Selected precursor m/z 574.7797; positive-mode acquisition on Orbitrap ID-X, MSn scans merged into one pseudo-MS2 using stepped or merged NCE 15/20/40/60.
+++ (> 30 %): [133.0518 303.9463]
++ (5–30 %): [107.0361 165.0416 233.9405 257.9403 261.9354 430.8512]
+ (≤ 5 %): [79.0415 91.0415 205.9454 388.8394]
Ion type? [M+NH4]+. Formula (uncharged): C9H6I3NO3. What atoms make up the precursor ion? C9H10I3N2O3+. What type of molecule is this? Benzenoids > Benzene and substituted derivatives > Benzoic acids and derivatives. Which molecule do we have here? Acetrizoic acid. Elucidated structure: CC(=O)Nc1c(I)cc(I)c(C(=O)O)c1I.
